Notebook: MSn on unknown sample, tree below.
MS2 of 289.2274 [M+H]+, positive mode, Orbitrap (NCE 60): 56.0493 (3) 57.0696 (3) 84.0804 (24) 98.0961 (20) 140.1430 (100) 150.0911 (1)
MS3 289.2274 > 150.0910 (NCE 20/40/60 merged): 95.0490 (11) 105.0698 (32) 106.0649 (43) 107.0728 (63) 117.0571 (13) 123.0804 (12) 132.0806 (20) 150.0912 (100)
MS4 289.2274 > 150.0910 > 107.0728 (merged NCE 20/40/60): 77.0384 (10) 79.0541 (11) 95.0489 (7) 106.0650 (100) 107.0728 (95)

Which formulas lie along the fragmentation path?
C18H29N2O+ -(C9H17N)-> C9H12NO+ -(C2H3O)-> C7H9N+
Elemental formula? C18H28N2O. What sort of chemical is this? Amino acids, peptides, and analogues. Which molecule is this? Levobupivacaine. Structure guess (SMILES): CCCCN1CCCCC1C(=O)Nc1c(C)cccc1C.
